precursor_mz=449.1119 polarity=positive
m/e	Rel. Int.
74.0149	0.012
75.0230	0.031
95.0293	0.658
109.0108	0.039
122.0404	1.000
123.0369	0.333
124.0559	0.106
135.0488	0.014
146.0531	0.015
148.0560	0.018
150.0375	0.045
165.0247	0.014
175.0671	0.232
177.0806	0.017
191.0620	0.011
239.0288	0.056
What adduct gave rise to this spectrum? [M+H]+
Possible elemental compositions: C15H26Cl2F4O6 (+0.8 ppm), C11H21F5N4O7S (-1.1 ppm), C20H21FN4O3S2 (+1.6 ppm), C12H22F5N2O8P (+2.7 ppm); 334 CHNOPSFCl formulas within 10 ppm
Which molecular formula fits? C20H21FN4O3S2
Assign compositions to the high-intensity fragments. 239.0288 C10H8FN2O2S+, 175.0671 C10H8FN2+, 95.0293 C6H4F+
Loss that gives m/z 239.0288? C10H14N2OS
Give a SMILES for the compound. CSc1ccccc1NC(=O)CN(C)S(=O)(=O)c1cnn(-c2ccc(F)cc2)c1C
Which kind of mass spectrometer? Bruker timsTOF Pro 2
Energy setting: 60 eV
CCS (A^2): 198.5
